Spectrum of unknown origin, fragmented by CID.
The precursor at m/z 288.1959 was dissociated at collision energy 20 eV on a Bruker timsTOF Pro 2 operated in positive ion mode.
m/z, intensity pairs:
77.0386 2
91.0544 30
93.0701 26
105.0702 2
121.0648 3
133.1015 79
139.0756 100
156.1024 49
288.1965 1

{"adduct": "[M+H]+", "fragments": "156.1024 C8H14NO2+; 139.0756 C8H11O2+; 133.1015 C10H13+", "diagnostic_ions": "77.0386 = phenyl", "formula": "C18H25NO2", "rdbe": "7", "name": "N-(2-phenylbutan-2-yl)-6-oxaspiro[2.5]octane-1-carboxamide", "smiles": "c1cccc(C(C)(CC)NC(=O)C2CC23CCOCC3)c1"}
